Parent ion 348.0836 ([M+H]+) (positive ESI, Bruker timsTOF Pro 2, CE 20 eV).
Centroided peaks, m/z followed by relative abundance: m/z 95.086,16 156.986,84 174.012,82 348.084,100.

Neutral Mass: 347.0758
Formula: C15H19ClFNO3S
Fragments: 174.012 C7H6ClFNO+; 156.986 C7H3ClFO+; 95.086 C7H11+
Groups: amide, sulfone, benzene ring, aryl fluoride, aryl chloride
Smiles: CS(=O)(=O)CC1CCC(NC(=O)c2ccc(F)cc2Cl)CC1
Name: 2-chloro-4-fluoro-N-[4-(methanesulfonylmethyl)cyclohexyl]benzamide
